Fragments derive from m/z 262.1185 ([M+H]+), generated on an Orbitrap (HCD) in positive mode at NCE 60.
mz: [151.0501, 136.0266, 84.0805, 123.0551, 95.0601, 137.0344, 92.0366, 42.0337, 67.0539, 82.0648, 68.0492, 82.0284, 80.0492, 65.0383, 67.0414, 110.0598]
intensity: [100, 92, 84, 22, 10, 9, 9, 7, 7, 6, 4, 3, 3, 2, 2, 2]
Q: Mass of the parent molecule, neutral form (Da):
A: 261.1113
Q: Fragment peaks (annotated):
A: 151.0501 C7H7N2O2+, 136.0266 C6H4N2O2+, 84.0805 C5H10N+
Q: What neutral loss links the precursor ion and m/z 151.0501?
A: C6H9NO
Q: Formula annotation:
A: C13H15N3O3
Q: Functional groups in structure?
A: imide, methoxy, urea, pyridine, pyrrolidine
Q: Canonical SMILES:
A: COc1ncccc1N1C(=O)N2CCCC2(C)C1=O
